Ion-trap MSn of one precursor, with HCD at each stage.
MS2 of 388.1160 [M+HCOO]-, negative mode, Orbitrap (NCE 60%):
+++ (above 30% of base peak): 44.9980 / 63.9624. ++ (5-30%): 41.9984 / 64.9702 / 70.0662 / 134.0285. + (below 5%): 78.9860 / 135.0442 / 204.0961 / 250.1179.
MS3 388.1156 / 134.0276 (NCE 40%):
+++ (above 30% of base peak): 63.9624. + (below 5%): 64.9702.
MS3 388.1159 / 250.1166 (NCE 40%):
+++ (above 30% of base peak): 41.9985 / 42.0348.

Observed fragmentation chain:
C13H21F3N3O5S-, minus C9H13F3N2O3 gives C4H8NO2S-
{"formula": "C12H20F3N3O3S", "smiles": "O=C(NCC1CCN(CC(F)(F)F)C1)N1CCS(=O)(=O)CC1"}
